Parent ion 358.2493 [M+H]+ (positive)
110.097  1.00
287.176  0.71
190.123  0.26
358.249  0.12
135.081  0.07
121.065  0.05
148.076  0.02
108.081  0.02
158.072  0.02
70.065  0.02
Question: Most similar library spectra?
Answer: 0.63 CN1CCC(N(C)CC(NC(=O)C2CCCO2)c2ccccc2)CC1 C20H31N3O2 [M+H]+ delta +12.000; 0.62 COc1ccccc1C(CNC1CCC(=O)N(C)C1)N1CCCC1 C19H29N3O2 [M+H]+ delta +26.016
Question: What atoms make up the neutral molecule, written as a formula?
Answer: C21H31N3O2
Question: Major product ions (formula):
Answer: 287.176 C17H23N2O2+; 190.123 C12H16NO+; 110.097 C7H12N+
Question: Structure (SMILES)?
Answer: COc1ccc(C(CNC(=O)C2CCCN2C2CC2)N2CCCC2)cc1
Question: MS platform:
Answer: Bruker timsTOF Pro 2
Question: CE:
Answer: stepped 20/40/60 eV
Question: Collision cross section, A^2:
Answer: 191.1
